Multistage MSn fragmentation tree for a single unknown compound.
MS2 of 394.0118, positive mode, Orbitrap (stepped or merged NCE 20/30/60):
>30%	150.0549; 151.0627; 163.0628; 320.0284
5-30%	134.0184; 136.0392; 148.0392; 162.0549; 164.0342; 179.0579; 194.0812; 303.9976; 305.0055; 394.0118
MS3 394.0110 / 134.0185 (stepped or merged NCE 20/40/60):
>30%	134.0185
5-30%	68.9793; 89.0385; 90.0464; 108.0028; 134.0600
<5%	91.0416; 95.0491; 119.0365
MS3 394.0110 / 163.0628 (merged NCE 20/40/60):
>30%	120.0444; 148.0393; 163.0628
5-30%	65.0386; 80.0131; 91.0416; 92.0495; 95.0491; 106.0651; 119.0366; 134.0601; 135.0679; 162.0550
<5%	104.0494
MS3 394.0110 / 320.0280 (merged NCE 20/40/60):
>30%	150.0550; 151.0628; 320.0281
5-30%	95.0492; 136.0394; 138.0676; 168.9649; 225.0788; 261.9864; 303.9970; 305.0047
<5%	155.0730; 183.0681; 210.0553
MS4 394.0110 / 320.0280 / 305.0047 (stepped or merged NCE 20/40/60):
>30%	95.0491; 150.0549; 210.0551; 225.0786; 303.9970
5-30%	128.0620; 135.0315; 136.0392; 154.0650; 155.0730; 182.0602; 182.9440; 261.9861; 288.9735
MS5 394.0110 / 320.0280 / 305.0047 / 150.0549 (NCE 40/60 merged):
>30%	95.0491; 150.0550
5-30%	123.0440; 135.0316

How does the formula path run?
C17H17BrNO3S+, minus C9H11BrNO3 gives C8H6S+
C17H17BrNO3S+, minus C8H8BrOS gives C9H9NO2+
C17H17BrNO3S+, minus C2H2OS gives C15H15BrNO2+, minus CH3 gives C14H12BrNO2+, minus C6H4Br gives C8H8NO2+
{"adduct": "[M+H]+", "formula": "C17H16BrNO3S", "class": "Benzene and substituted derivatives / Methoxybenzenes", "smiles": "c1ccc(C2SCC(=O)N2c2ccc(OC)cc2OC)cc1Br"}
